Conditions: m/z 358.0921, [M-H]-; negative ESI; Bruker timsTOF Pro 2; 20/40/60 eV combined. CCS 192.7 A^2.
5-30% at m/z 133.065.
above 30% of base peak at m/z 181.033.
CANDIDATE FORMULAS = C19H18FNO3S (+0.7 ppm), C22H17NO2S (+3.8 ppm), C13H21Cl2F2N3O2 (+4.1 ppm); 92 CHNOPSFCl formulas within 10 ppm
FORMULA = C19H18FNO3S
FRAGMENTS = 181.033 C9H9O2S-; 133.065 C9H9O-
SMILES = O=C(NC1(c2cccc(F)c2)CC1)C1CCS(=O)(=O)c2ccccc21
NAME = N-[1-(3-fluorophenyl)cyclopropyl]-1,1-dioxo-3,4-dihydro-2H-1lambda6-benzothiopyran-4-carboxamide
